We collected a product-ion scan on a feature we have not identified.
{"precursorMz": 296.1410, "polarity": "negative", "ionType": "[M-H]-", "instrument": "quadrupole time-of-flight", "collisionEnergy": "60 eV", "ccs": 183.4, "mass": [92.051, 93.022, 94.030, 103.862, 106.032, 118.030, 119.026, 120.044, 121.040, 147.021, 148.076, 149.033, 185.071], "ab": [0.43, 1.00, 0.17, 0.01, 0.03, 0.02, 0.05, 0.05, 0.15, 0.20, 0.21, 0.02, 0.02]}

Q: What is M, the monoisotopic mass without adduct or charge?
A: 297.1477
Q: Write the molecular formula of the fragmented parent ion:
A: C17H18N3O2-
Q: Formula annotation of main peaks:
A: 148.076 C9H10NO-; 147.021 C7H3N2O2-; 121.040 C6H5N2O-; 119.026 C6H3N2O-; 94.030 C5H4NO-; 93.022 C5H3NO-; 92.051 C6H6N-
Q: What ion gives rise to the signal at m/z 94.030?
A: C5H4NO-
Q: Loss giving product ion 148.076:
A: C8H8N2O
Q: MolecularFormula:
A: C17H19N3O2
Q: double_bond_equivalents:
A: 10
Q: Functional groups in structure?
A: amide, pyridine
Q: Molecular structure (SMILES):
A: c1cnc(OC2CCC2)cc1CNC(=O)c1cncc(C)c1
